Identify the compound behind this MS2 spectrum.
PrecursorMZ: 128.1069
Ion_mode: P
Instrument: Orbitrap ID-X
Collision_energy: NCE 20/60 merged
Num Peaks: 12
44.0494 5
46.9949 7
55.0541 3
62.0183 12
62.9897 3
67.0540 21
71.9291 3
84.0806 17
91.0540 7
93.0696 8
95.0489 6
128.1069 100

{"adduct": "[M+H]+", "formula": "C7H13NO", "name": "Nortropine", "smiles": "C1(O)CC2CCC(C1)N2"}
